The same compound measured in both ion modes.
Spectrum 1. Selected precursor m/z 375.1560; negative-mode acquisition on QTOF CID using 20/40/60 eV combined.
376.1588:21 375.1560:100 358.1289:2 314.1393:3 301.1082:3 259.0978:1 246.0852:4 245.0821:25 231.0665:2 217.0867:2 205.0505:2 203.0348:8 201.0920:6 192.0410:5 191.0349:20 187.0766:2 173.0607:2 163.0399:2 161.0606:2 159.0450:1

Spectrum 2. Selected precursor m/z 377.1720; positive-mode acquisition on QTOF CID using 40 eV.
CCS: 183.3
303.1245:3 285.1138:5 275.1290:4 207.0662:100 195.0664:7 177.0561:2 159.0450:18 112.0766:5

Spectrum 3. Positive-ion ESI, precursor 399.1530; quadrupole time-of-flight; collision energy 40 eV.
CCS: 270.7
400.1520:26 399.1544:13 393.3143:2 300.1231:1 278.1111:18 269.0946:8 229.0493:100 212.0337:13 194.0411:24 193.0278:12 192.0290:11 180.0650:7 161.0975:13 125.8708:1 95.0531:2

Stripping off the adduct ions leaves 376.1633 from 375.1560 as [M-H]-; 376.1647 from 377.1720 as [M+H]+; 376.1638 from 399.1530 as [M+Na]+.
Assigned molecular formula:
C19H24N2O6
Which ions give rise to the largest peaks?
from the [M-H]- precursor, 314.1393 C18H20NO4-, 245.0821 C14H13O4-, 201.0920 C13H13O2-, 191.0349 C10H7O4-
Structure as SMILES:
COc1c(C)c2c(c(O)c1CC=C(C)CCC(=O)NCC(N)=O)C(=O)OC2
